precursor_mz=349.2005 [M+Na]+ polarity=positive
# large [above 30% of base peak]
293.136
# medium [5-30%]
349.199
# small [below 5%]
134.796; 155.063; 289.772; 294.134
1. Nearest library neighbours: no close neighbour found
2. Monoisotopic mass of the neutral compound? 326.2107
3. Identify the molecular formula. C19H26N4O
4. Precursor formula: C19H26N4NaO+
5. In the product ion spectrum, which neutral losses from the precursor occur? C4H8 (butene) to 293.136
6. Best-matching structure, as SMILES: Cc1ccccc1C1CCN(C(=O)c2ncn(C(C)(C)C)n2)CC1
7. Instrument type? Bruker timsTOF Pro 2
8. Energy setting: 40 eV
9. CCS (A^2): 200.9
